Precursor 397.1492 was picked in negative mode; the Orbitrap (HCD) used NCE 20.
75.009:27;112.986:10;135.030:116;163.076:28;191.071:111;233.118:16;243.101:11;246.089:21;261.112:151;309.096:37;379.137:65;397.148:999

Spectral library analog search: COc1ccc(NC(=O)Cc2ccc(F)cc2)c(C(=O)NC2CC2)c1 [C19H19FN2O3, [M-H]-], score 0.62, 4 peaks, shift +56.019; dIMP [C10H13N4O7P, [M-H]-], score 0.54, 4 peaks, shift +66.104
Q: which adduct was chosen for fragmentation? [M-H]-
What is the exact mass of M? 398.1577
Possible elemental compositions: C20H27FO5S (+0.4 ppm), C19H26O9 (-3.0 ppm), C15H22F4N4O4 (-3.1 ppm), C22H29Cl2FO (-3.7 ppm), C16H21ClF2N8 (+4.8 ppm); 66 CHNOPSFCl formulas within 5 ppm
Give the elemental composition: C19H26O9
Observed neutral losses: H2O (water) to 379.137
2D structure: O=C1C=C2C(O)C(O)CC(C)C2(C)C2OC12C(=C)COC(=O)C(O)C(O)CO
